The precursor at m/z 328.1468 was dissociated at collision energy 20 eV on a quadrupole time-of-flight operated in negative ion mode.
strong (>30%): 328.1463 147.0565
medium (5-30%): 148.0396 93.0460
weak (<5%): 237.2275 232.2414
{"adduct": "[M-H]-", "formula": "C18H20FN3O2", "fragments": "147.0565 C8H7N2O-, 93.0460 C5H5N2-", "groups": "amide, benzene ring, pyridine, aryl fluoride", "smiles": "CC(C)(C(=O)NCCC(=O)Nc1ccncc1)c1ccc(F)cc1"}
